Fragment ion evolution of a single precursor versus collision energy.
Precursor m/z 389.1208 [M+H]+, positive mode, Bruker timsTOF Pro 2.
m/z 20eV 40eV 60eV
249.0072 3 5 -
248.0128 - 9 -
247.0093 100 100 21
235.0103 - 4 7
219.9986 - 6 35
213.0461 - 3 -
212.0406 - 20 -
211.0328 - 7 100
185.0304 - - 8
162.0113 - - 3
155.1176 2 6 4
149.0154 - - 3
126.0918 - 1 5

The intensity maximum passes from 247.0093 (C12H8ClN2S+) at low energy to 211.0328 (C12H7N2S+) at high energy.
1. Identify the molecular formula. C19H21ClN4OS
2. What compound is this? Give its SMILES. NC(=O)CC1CCCN(Cc2c(-c3ccc(Cl)cc3)nc3sccn23)C1
